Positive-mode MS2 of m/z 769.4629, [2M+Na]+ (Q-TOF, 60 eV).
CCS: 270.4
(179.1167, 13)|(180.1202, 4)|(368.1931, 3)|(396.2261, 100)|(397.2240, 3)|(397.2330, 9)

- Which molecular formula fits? C21H31N3O3
- Determine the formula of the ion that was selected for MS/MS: C42H62N6NaO6+
- Structure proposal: CNC(=O)CC1CCN(C(=O)NCC2(c3ccccc3OC)CCC2)CC1
